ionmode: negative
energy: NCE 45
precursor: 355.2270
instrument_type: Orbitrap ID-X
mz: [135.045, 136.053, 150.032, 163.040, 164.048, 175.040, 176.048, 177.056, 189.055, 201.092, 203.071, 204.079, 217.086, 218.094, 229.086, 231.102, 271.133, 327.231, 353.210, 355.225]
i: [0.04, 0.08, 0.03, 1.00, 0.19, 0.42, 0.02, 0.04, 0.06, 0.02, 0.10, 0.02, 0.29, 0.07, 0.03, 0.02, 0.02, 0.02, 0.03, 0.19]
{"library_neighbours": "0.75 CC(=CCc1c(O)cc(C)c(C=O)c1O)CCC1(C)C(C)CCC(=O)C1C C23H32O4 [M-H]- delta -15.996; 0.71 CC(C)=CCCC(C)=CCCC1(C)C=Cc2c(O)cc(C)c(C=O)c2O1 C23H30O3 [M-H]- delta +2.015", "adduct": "[M-H]-", "formula": "C23H32O3", "precursor_ion": "C23H31O3-", "class": "Prenol lipids / Sesquiterpenoids", "groups": "aldehyde; phenol; benzene ring; prenyl", "smiles": "CC(C)=CCCC(C)=CCCC(C)=CCc1c(O)cc(C)c(C=O)c1O", "name": "Ilicicolin B", "reported_from": "Neonectria coccinea, Nectria selenosporii and others"}
